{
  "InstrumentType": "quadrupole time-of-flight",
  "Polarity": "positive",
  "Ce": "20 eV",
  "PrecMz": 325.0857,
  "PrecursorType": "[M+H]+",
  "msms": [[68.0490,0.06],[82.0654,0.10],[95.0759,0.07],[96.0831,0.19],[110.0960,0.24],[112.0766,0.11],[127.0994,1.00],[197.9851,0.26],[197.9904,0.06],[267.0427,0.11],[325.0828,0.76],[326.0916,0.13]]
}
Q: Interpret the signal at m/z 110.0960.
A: C7H12N+
Q: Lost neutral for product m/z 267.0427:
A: C3H6O
Q: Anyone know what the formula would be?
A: C14H16N2O5S
Q: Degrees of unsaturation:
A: 8
Q: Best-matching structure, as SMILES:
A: C1CC1C1COCCN1S(=O)(=O)c1ccc2[nH]c(=O)oc2c1
